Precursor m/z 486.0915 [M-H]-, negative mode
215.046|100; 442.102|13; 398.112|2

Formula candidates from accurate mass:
C23H16F3N3O6 (-0.7 ppm), C18H17ClF3N7O4 (+1.1 ppm), C13H31ClN3O8PS2 (+1.9 ppm), C19H28Cl2FNO6S (-2.2 ppm), C13H17F4N9O5S (-4.5 ppm); 208 CHNOPSFCl formulas within 5 ppm
Molecular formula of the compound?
C23H16F3N3O6
SMILES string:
C(=O)(O)c1cn(-c2ccc3c(c2)oc(=O)n3C)c(=O)n(C2CCc3c2cccc3C(F)(F)F)c1=O
Compound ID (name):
Fulacimstat
Which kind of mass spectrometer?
Orbitrap ID-X
Which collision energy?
15% (normalized)
